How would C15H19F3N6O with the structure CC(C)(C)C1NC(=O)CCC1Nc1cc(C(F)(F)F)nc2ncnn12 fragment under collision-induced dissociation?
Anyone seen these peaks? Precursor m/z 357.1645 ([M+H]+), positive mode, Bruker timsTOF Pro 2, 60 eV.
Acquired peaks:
* moz=84.045 | abundance=21 | id=C4H6NO+
* moz=90.015 | abundance=9
* moz=95.036 | abundance=12
* moz=96.082 | abundance=2 | id=C6H10N+
* moz=98.061 | abundance=11 | id=C5H8NO+
* moz=134.047 | abundance=8
* moz=142.022 | abundance=6
* moz=157.034 | abundance=3
* moz=162.028 | abundance=24
* moz=164.037 | abundance=3
* moz=184.044 | abundance=39
* moz=204.050 | abundance=100 | id=C6H5F3N5+
* moz=242.066 | abundance=2 | id=C9H7F3N5+
